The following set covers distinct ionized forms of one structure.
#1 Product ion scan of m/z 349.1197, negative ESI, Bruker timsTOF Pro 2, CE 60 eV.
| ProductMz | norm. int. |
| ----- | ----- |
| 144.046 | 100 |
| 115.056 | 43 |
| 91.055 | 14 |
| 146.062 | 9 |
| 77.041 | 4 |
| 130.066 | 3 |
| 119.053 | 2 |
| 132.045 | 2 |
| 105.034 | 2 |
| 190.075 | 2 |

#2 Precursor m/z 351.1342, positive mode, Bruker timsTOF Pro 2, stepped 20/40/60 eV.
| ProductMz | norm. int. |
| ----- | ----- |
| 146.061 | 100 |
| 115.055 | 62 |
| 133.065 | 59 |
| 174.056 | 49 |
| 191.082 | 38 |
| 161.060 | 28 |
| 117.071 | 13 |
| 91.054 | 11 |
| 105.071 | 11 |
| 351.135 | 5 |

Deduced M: 350.1270 from 349.1197 as [M-H]-; 350.1269 from 351.1342 as [M+H]+.
FORMULA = C20H18N2O4
FRAGMENTS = from the [M-H]- precursor, 146.062 C9H8NO-; 144.046 C9H6NO-; 115.056 C9H7-; 91.055 C7H7-; 77.041 C6H5-
SMILES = O=C(CN1Cc2ccccc2C1=O)NC1CC(C(=O)O)c2ccccc21
